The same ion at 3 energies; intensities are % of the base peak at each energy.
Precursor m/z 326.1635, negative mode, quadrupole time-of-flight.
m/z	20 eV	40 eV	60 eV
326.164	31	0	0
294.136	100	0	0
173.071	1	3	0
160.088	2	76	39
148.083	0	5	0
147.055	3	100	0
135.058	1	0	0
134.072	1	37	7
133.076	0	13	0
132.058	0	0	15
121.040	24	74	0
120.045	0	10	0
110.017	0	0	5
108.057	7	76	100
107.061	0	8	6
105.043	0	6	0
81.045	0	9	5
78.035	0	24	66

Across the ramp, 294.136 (C16H16N5O-) is the base peak at the low end and 108.057 (C5H6N3-) at the high end.
Adduct	[M-H]-
Fragments	294.136 C16H16N5O-, 160.088 C9H10N3-, 147.055 C8H7N2O-, 134.072 C7H8N3-, 133.076 C8H9N2-, 132.058 C7H6N3-, 121.040 C6H5N2O-, 120.045 C7H6NO-
Formula	C17H21N5O2
Smiles	COC1CC(CNC(=O)c2cccnc2)N(c2cc(C)ncn2)C1
Name	N-{[(2S,4S)-4-methoxy-1-(6-methylpyrimidin-4-yl)pyrrolidin-2-yl]methyl}pyridine-3-carboxamide
